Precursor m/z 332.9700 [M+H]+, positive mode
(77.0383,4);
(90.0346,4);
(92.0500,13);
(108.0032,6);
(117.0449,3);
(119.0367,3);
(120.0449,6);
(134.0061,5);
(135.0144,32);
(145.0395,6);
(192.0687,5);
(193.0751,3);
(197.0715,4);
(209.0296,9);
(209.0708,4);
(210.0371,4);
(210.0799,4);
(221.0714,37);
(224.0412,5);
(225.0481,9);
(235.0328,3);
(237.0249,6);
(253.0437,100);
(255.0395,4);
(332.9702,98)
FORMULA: C14H9BrN2OS
PRECURSOR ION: C14H10BrN2OS+
DIAGNOSTIC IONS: 77.0383 = phenyl
RDBE: 11
GROUPS: benzene ring, thiophene, pyrimidine, aryl bromide
SMILES: O=c1[nH]c(C=Cc2cc(Br)cs2)nc2ccccc12
NAME: 2-[2-(4-bromothiophen-2-yl)ethenyl]-3,4-dihydroquinazolin-4-one
INSTRUMENT: Bruker timsTOF Pro 2
COLLISION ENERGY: 20/40/60 eV combined
CCS: 169.7
